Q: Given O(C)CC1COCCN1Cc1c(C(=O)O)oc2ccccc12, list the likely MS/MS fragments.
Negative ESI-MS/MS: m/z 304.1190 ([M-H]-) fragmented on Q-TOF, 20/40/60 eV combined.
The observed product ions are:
117.0337;51 <C8H5O->
119.0498;507 <C8H7O->
147.0455;1000 <C9H7O2->
156.0576;24 <C11H8O->
157.0645;24 <C11H9O->
158.0607;45 <C10H8NO->
172.0747;26 <C11H10NO->
184.0754;30 <C12H10NO->
198.0925;307 <C13H12NO->
210.0918;65 <C14H12NO->
228.1022;111 <C14H14NO2->
260.1294;194 <C15H18NO3->
CCS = 172.5
